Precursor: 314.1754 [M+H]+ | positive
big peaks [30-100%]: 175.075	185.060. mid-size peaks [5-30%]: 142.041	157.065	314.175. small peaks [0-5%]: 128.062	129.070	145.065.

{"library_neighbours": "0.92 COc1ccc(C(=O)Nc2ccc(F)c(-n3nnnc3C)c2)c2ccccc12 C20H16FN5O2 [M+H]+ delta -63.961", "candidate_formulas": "C10H25FN5O3P (+0.7 ppm), C19H23NO3 (+1.1 ppm), C17H25F2NS (+1.7 ppm), C14H24ClN5O (+3.8 ppm); 14 CHNOPSFCl formulas within 5 ppm", "formula": "C19H23NO3", "smiles": "COCC1CCN(C(=O)c2ccc3ccc(OC)cc3c2)CC1", "instrument": "Orbitrap ID-X", "collision_energy": "merged NCE 20/30/60"}
